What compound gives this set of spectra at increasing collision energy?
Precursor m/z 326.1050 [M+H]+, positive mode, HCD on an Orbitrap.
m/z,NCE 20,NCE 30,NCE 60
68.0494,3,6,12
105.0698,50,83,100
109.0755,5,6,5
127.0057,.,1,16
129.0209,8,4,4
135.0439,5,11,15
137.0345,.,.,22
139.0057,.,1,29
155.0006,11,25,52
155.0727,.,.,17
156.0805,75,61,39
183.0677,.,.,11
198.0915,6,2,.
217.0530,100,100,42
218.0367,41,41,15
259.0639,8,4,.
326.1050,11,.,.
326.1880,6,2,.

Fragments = 156.0805 C11H10N+, 155.0727 C11H9N+, 155.0006 C6H4ClN2O+, 139.0057 C6H4ClN2+, 127.0057 C5H4ClN2+, 105.0698 C8H9+, 68.0494 C4H6N+
Formula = C18H16ClN3O
Name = EiM08-39230
Smiles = O=C(CC(c1ccccc1)n1cccc1)Nc1ccc(Cl)nc1
